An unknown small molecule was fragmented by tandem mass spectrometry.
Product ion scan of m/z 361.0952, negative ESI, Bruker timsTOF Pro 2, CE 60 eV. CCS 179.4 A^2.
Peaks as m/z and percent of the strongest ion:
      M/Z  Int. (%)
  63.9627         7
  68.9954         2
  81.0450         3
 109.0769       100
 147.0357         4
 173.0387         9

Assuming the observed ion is [M-H]-, M is 361.0952 + 1.0073 = 362.1025 Da.
Formula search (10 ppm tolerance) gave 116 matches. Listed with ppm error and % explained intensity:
C14H17F3N4O2S +0.1 ppm, 100%
C10H23ClN4O6S -0.6 ppm, 99%
C12H14N10O2S +0.8 ppm, 99%
C11H18F4N4O3S -3.0 ppm, 100%
Tie-break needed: C14H17F3N4O2S = C11H18F4N4O3S on fragment coverage. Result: C14H17F3N4O2S (+0.1 ppm, RDBE 7).
The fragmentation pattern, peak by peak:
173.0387 C6H9N2O2S-, loss of C8H7F3N2
109.0769 C6H9N2-, loss of C8H7F3N2O2S
81.0450 C4H5N2-, loss of C10H11F3N2O2S
63.9627 O2S-, loss of C14H16F3N4
Annotation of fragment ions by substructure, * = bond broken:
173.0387 *S(=O)(=O)c1cn(CC)c(C)n1
109.0769 *c1cn(CC)c(C)n1
81.0450 *c1cn(*)c(C)n1
Conclusion: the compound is CCn1cc(S(=O)(=O)Nc2ccccc2NCC(F)(F)F)nc1C, formula C14H17F3N4O2S.
